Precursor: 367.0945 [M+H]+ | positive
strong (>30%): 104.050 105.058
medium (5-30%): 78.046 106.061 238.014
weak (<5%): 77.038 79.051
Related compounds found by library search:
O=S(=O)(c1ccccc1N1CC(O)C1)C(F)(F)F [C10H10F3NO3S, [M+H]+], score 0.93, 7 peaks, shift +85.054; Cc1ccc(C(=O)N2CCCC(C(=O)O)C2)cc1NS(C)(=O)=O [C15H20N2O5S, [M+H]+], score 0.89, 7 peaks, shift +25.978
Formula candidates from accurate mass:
C25H15FS (-1.7 ppm), C14H17F3N2O4S (+3.0 ppm), C11H17Cl2FN8O (-3.9 ppm), C11H17F2N6O2PS (+9.0 ppm); 149 CHNOPSFCl formulas within 10 ppm
Empirical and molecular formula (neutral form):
C14H17F3N2O4S
Key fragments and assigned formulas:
238.014 C8H7F3NO2S+, 105.058 C7H7N+, 104.050 C7H6N+, 78.046 C6H6+, 77.038 C6H5+
Which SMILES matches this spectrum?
NC(=O)C1(CNc2ccccc2S(=O)(=O)C(F)(F)F)CCOCC1
Instrument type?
Bruker timsTOF Pro 2
Energy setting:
60 eV
CCS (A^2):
171.3
